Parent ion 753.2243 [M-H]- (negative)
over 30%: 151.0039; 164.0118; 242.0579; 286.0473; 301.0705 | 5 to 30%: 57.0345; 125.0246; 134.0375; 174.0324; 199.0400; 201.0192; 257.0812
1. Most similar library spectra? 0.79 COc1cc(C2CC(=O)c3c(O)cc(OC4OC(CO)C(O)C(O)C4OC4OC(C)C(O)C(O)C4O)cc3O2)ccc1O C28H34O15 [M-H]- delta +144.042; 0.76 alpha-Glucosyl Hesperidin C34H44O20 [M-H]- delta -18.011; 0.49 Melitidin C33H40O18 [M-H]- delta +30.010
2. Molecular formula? C34H42O19
3. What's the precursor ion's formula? C34H41O19-
4. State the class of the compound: Phenylpropanoids and polyketides > Flavonoids > Flavonoid glycosides
5. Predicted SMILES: COc1cc(C2CC(=O)c3c(O)cc(OC4OC(COC(=O)CC(C)(O)CC(=O)O)C(O)C(O)C4OC4OC(C)C(O)C(O)C4O)cc3O2)ccc1O
6. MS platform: Orbitrap ID-X
7. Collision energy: 60% (normalized)
